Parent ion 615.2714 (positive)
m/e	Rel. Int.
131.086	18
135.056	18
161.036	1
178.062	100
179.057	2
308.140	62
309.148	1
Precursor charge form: [2M+H]+. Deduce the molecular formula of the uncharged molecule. C18H17N3O2. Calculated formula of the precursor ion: C36H35N6O4+. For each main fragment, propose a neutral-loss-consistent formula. 308.140 C18H18N3O2+; 178.062 C8H8N3O2+; 135.056 C7H7N2O+; 131.086 C10H11+. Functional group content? amide; benzene ring; imidazole. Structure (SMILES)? c1cc2[nH]c(=O)[nH]c2cc1C(=O)NC1(C)Cc2ccccc2C1. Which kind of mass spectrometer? Bruker timsTOF Pro 2. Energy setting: 40 eV. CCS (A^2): 223.9.
